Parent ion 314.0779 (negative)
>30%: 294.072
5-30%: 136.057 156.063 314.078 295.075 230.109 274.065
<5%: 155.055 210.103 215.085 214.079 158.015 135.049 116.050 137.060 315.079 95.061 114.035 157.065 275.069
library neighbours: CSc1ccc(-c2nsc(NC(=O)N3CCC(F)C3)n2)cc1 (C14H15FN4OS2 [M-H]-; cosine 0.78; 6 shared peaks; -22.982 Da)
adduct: [M-H]-
candidate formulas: C13H15F2N3O2S (-0.4 ppm), C10H13F4N3O4 (+3.0 ppm), C8H13ClF3N7O (+9.4 ppm); 55 CHNOPSFCl formulas within 10 ppm
formula: C13H15F2N3O2S
precursor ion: C13H14F2N3O2S-
neutral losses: FH (hydrogen fluoride) to 294.072
smiles: Cc1cnn(C)c1S(=O)(=O)Nc1cccc(C(C)(F)F)c1
instrument: Bruker timsTOF Pro 2
collision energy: 40 eV
ccs: 177.2
